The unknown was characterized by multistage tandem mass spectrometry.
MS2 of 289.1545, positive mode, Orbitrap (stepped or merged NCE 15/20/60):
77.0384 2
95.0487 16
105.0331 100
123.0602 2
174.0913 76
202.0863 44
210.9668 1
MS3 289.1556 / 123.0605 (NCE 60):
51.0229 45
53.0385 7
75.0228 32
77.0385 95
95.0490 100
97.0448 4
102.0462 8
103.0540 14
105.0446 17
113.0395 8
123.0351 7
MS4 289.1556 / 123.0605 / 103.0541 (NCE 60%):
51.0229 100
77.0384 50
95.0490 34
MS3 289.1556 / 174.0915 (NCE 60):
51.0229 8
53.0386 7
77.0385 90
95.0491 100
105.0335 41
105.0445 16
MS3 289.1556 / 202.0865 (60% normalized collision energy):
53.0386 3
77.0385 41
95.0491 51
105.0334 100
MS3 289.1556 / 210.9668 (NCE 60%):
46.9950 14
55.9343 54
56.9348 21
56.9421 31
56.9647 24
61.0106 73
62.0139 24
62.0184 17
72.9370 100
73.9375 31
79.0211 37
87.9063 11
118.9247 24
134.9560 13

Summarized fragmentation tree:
C16H21N2O3+, minus C5H9NO2 gives C11H12NO+
C16H21N2O3+, minus C4H9NO gives C12H12NO2+
Adduct	[M+H]+
Formula	C16H20N2O3
Smiles	O=C(C1CCCN1C(=O)c1ccccc1)N1CCOCC1
